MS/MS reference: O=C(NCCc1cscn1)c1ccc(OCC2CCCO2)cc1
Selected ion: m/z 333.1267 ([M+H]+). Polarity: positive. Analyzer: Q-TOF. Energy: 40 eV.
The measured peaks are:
major, >30% at m/z 121.0288 [C7H5O2+].
moderate, 5-30% at m/z 85.0648 [C5H9O+] 93.0337 [C6H5O+] 205.0865 [C12H13O3+].
minor, <5% at m/z 67.0545 [C5H7+].
CCS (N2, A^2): 186.7
